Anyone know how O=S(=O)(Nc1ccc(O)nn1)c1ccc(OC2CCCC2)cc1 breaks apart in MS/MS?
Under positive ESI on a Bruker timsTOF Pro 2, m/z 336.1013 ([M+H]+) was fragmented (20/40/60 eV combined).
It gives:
**> 30 %** 336.1019 156.9959
**5–30 %** 93.0340 268.0391 109.0289 112.0512 225.0587 202.0617
**≤ 5 %** 121.0401 159.0117 141.0007 173.9969
